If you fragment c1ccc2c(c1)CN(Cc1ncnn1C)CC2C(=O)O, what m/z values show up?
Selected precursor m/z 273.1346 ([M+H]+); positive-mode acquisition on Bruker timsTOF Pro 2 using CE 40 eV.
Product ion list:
103.0548 [167] C8H7+; 105.0703 [48] C8H9+; 115.0549 [75] C9H7+
117.0704 [134] C9H9+; 130.0658 [239] C9H8N+; 131.0498 [57] C9H7O+
132.0811 [682] C9H10N+; 133.0650 [24] C9H9O+; 144.0814 [92] C10H10N+
147.0445 [28] C9H7O2+; 162.0920 [299] C10H12NO+; 190.0870 [999] C11H12NO2+
